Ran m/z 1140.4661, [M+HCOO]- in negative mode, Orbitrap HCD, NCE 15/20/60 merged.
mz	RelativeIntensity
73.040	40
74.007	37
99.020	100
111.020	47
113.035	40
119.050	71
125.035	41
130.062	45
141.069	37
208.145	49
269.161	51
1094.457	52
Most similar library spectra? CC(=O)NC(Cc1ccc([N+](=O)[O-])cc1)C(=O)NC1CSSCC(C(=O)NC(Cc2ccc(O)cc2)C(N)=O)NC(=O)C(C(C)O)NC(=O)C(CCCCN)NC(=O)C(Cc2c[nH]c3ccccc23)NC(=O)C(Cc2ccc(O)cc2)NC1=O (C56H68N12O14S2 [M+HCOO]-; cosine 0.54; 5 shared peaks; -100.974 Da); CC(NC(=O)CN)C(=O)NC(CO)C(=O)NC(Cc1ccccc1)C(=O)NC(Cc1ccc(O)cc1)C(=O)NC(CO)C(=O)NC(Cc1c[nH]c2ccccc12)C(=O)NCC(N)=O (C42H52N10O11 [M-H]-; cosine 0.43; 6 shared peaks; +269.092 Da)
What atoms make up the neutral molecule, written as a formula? C54H69N11O10S2
Annotated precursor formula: C55H70N11O12S2-
Assign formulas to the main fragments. 1094.457 C54H68N11O10S2-; 125.035 C5H5N2O2-
In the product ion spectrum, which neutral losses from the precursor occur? CH2O2 (formic acid from the adduct) to 1094.457
Superclass/class: Organic acids and derivatives > Carboxylic acids and derivatives > Amino acids, peptides, and analogues
Any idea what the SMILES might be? N(C(=O)C(N)Cc1ccc2ccccc2c1)C1CSSCC(C(=O)NC(C(N)=O)C(C)O)NC(=O)C(C(C)C)NC(=O)C(CCCCN)NC(=O)C(Cc2c[nH]c3ccccc23)NC(=O)C(Cc2ccc(O)cc2)NC1=O
Any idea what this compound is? Lanreotide
